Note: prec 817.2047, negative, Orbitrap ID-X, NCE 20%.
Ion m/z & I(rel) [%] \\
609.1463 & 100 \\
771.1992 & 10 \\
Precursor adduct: [M+HCOO]-. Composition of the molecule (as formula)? C33H40O21. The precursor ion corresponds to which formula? C34H41O23-. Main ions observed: 771.1992 C33H39O21-; 609.1463 C27H29O16-. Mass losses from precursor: CH2O2 (formic acid from the adduct) to 771.1992. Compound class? Phenylpropanoids and polyketides / Flavonoids. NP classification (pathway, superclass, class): Shikimates and Phenylpropanoids > Flavonoids > Flavonols. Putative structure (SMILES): O=c1c(OC2OC(CO)C(O)C(O)C2OC2OC(CO)C(O)C(O)C2O)c(-c2ccc(O)cc2)oc2cc(OC3OC(CO)C(O)C(O)C3O)cc(O)c12. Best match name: Kaempferol 3-sophoroside-7-glucoside.
